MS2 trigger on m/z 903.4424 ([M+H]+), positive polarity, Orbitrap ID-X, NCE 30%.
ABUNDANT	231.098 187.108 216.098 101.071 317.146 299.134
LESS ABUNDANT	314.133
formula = C37H62N10O16
smiles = CC(NC(=O)C1CCCN1C(=O)C(C)NC(=O)C(NC(=O)C(CCC(N)=O)NC(=O)C(CO)NC(=O)C(NC(=O)C(CCC(=O)O)NC(=O)C(N)C(C)O)C(C)O)C(C)C)C(=O)O
name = Rhodopsin Epitope Tag
